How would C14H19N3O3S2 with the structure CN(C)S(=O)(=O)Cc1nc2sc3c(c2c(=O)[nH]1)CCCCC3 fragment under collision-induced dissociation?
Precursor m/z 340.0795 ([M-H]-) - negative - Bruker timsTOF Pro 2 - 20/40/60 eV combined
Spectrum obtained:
            peak_mz  Relative intensity                 Ion
           340.0808                 999       C14H18N3O3S2-
           247.0550                 435
           232.0679                 268         C12H12N2OS-
           192.0489                 249
           204.0361                  61          C10H8N2OS-
           203.0283                  36          C10H7N2OS-
           158.0615                  25
CCS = 178.5
